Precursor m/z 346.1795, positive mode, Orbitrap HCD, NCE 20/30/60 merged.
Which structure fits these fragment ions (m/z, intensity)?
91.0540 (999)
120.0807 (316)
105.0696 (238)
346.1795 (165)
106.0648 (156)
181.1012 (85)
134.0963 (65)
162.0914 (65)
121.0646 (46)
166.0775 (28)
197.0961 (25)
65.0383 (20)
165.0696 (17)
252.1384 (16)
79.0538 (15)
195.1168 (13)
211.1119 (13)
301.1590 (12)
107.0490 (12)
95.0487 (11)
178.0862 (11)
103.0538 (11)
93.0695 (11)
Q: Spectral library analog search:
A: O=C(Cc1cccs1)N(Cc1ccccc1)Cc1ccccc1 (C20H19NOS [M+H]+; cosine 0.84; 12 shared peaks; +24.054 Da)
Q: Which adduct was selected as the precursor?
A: [M+H]+
Q: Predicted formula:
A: C23H23NO2
Q: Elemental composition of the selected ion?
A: C23H24NO2+
Q: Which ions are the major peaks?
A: 181.1012 C14H13+; 162.0914 C10H12NO+; 134.0963 C9H12N+; 121.0646 C8H9O+; 120.0807 C8H10N+; 106.0648 C7H8N+; 105.0696 C8H9+; 91.0540 C7H7+
Q: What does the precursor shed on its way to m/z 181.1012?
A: C9H11NO2
Q: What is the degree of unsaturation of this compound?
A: 13
Q: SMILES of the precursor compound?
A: CC(Oc1ccccc1)C(=O)N(Cc1ccccc1)Cc1ccccc1
